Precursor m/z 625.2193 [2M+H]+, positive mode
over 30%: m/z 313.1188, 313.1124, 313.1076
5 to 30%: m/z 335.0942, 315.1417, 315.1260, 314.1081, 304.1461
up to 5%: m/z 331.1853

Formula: C16H16N4OS
Instrument: Bruker timsTOF Pro 2
Collision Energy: 40 eV
Ccs: 245.5
